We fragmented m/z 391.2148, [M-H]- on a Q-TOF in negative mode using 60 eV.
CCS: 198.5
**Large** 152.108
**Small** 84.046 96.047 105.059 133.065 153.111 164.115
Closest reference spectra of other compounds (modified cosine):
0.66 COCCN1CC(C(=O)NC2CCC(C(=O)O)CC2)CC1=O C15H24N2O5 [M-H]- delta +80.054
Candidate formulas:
C20H29FN4O3 (-0.7 ppm), C21H38Cl2O2 (-7.2 ppm), C15H29FN6O5 (+9.5 ppm); 55 CHNOPSFCl formulas within 10 ppm
Assigned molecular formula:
C20H29FN4O3
Identify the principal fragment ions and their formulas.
152.108 C9H14NO-
Predicted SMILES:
CN(CC1CC(F)CN1Cc1cnn(C)c1)C(=O)C1(C(=O)O)CC2CCC1C2
